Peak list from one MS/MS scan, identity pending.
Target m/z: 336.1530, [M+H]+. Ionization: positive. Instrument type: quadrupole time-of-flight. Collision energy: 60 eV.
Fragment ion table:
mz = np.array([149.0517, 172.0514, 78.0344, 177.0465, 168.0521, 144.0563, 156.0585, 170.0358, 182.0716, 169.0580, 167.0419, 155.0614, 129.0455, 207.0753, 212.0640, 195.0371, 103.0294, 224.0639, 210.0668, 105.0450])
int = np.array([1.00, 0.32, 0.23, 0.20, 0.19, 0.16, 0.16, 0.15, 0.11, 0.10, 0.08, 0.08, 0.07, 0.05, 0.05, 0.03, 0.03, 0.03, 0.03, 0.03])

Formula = C17H19F2N3O2
Smiles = O=C(NCC1(C2(O)CCC2)CC1)c1c(C(F)F)nc2ccccn12
